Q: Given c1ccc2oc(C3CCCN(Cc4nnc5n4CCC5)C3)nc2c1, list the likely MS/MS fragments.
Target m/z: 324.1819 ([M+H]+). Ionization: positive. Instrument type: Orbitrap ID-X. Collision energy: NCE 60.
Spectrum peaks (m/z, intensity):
70.065 15 C4H8N+
96.081 20 C6H10N+
110.071 18 C5H8N3+
146.060 100 C9H8NO+
172.076 38 C11H10NO+
186.091 10 C12H12NO+
215.118 71 C13H15N2O+
